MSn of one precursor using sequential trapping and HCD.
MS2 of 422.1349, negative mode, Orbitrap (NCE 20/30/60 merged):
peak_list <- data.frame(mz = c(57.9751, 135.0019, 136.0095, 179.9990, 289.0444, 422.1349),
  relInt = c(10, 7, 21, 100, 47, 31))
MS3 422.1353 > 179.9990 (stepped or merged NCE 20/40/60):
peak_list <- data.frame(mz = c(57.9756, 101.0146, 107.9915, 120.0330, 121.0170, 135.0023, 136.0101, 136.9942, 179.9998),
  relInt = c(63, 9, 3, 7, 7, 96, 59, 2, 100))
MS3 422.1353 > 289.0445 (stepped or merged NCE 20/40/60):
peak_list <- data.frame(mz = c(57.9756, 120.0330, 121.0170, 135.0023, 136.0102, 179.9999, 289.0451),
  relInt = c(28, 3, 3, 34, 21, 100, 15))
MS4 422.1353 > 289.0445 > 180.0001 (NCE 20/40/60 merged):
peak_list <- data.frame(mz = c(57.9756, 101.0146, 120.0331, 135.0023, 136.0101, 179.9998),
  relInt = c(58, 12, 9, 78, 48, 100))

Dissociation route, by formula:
C23H21FN3O2S- -(C16H17FN)-> C7H4N2O2S-
Question: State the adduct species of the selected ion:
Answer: [M-H]-
Question: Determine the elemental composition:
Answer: C23H22FN3O2S
Question: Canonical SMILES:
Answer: N1(C(=O)Cc2c(C)[nH]c(SCc3ccccc3F)nc2=O)CCc2ccccc2C1
